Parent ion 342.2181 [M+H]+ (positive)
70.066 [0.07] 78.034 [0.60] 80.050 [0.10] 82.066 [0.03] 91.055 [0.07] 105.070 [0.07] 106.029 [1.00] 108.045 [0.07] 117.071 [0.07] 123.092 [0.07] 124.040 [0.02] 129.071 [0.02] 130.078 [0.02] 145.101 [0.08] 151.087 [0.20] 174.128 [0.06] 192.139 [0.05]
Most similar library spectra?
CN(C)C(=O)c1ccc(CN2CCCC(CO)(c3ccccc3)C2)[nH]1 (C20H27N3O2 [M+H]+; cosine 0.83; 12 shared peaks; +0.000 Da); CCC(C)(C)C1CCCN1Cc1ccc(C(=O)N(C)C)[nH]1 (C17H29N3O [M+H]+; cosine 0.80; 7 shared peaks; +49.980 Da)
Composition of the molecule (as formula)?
C20H27N3O2
Fragmentation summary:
151.087 C8H11N2O+; 145.101 C11H13+; 106.029 C6H4NO+; 80.050 C5H6N+; 78.034 C5H4N+
Structurally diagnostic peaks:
91.055 = benzyl/tropylium
SMILES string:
CN(C)C(=O)c1ccc(CN2CCC(c3ccccc3)C(CO)C2)[nH]1
Which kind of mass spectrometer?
Bruker timsTOF Pro 2
CE:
60 eV
CCS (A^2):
185.8
